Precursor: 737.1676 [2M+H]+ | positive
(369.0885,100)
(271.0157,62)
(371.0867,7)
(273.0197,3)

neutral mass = 368.0807
formula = C16H18Cl2N4O2
precursor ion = C32H37Cl4N8O4+
smiles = CCC1(NC(=O)c2nc(C)n(-c3c(Cl)cccc3Cl)n2)CCOC1
instrument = Bruker timsTOF Pro 2
collision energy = 40 eV
ccs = 259.0
